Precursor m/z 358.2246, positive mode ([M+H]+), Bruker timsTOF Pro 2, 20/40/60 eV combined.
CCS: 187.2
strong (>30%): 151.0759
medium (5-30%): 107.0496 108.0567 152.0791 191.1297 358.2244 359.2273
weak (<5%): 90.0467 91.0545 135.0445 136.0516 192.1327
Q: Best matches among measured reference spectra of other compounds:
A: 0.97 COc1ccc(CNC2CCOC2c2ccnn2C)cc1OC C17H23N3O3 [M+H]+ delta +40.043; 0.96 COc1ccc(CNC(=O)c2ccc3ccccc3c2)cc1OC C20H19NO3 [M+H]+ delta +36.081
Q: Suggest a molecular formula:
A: C19H27N5O2
Q: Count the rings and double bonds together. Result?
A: 9
Q: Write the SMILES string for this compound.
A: N(Cc1ccc(OC)c(OC)c1)CC1CCCN1c1cc(NC)ncn1
